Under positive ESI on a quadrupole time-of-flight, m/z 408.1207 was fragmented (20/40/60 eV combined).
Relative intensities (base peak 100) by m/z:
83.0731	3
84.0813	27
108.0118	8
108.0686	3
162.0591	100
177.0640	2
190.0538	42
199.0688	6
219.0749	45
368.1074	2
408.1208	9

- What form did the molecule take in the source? [M+H]+
- Parent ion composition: C16H21F3N3O4S+
- Give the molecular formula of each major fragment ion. 219.0749 C9H10F3N2O+, 190.0538 C7H12NO3S+, 162.0591 C6H12NO2S+, 108.0118 C2H6NO2S+, 84.0813 C5H10N+
- Seeing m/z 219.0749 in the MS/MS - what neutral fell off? C7H11NO3S
- Which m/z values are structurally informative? 84.0813 = tetrahydropyridinium (piperidine type)
- Molecular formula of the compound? C16H20F3N3O4S
- Top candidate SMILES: CC(=O)Nc1ccc(NC(=O)C2CCCN(S(C)(=O)=O)C2)c(C(F)(F)F)c1
